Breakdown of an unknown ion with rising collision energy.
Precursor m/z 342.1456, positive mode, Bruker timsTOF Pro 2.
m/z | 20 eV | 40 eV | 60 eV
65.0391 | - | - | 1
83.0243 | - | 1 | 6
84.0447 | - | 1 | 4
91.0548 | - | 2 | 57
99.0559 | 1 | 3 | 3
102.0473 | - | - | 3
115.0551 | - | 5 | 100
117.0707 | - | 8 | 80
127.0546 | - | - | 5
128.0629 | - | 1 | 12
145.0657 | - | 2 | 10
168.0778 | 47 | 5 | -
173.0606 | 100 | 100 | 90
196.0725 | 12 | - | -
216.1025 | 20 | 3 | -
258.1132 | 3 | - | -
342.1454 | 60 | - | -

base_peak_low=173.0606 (C11H9O2+); base_peak_high=115.0551 (C9H7+)
ADDUCT	[M+H]+
FRAGMENTS	216.1025 C13H14NO2+, 196.0725 C8H10N3O3+, 173.0606 C11H9O2+, 168.0778 C7H10N3O2+, 128.0629 C10H8+, 117.0707 C9H9+, 115.0551 C9H7+
FORMULA	C18H19N3O4
SMILES	Cc1nnc(C2CN(C(=O)c3oc4c(C)cccc4c3C)CCO2)o1
